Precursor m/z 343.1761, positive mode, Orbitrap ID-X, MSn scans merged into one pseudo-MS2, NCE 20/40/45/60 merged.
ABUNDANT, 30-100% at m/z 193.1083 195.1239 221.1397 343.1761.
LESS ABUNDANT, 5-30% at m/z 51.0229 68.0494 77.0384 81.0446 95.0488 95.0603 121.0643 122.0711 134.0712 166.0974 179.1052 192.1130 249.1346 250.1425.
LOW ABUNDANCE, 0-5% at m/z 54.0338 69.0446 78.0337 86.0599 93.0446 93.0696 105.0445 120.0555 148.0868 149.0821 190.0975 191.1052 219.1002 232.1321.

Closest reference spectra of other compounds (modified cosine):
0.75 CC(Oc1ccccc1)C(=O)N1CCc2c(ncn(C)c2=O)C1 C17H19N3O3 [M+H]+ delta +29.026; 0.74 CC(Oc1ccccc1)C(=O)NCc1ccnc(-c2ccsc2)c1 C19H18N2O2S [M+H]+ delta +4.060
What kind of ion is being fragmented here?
[M+H]+
Molecular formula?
C18H22N4O3
Diagnostic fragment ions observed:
77.0384 = phenyl
Please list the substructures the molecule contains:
amide, benzene ring, morpholine, pyrimidine
Structure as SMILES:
CC(Oc1ccccc1)C(=O)NCc1nccc(N2CCOCC2)n1
